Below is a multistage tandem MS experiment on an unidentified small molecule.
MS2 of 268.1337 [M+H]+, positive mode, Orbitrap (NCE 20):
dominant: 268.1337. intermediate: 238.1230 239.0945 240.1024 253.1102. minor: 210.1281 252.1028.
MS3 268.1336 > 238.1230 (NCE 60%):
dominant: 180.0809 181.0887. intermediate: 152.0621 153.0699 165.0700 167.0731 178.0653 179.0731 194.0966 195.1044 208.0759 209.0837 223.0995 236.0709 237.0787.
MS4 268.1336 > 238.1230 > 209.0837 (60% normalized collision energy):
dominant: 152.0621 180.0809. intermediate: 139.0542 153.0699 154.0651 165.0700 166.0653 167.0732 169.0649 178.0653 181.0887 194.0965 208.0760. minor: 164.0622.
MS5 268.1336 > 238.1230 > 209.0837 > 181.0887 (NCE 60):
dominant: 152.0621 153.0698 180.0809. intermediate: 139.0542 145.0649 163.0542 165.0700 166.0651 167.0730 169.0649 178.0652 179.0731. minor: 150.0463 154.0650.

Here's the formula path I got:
C17H18NO2+ -(CH2O)-> C16H16NO+ -(C2H5)-> C14H11NO+ -(CO)-> C13H11N+
Formula: C17H17NO2
Smiles: CCc1cccc2c1N(C)Cc1cc3c(cc1-2)OCO3
Name: HLY78
